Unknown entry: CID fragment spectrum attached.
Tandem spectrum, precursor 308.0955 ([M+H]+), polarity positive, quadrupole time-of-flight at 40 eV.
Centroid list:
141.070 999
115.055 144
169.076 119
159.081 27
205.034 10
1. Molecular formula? C15H17NO4S
2. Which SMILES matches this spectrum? Cc1ccc2cc(S(=O)(=O)N(C)C(C)C(=O)O)ccc2c1
